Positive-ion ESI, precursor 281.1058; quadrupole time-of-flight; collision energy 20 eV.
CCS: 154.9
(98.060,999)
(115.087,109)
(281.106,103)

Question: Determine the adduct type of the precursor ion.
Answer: [M+H]+
Question: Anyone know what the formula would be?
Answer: C14H17ClN2O2
Question: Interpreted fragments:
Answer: 115.087 C5H11N2O+, 98.060 C5H8NO+
Question: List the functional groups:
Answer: amide, lactam, benzene ring, aryl chloride
Question: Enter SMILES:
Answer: c1ccc(Cl)cc1CCC(=O)NC1CC(=O)N(C)C1
